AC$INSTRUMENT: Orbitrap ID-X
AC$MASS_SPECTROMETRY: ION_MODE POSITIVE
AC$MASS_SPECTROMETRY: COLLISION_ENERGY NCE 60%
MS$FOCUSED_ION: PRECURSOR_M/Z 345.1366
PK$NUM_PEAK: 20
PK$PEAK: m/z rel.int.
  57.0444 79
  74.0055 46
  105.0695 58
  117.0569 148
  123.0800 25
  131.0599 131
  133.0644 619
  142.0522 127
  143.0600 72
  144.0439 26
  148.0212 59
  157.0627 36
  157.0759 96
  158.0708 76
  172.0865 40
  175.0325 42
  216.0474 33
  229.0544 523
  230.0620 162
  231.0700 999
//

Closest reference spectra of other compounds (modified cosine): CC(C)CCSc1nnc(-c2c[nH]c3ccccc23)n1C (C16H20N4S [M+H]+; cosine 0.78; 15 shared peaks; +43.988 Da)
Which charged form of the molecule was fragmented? [M+H]+
Possible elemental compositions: C16H24O6S (-0.1 ppm), C12H21ClN8S (-1.5 ppm), C15H19F3N4S (+3.1 ppm), C17H25FO2S2 (+3.8 ppm), C17H20N4O2S (-4.0 ppm); 36 CHNOPSFCl formulas within 5 ppm
State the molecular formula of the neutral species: C17H20N4O2S
Give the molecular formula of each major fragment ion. 231.0700 C11H11N4S+, 229.0544 C11H9N4S+, 117.0569 C8H7N+
Structure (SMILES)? CCOC(=O)C(CC)Sc1nnc(-c2c[nH]c3ccccc23)n1C
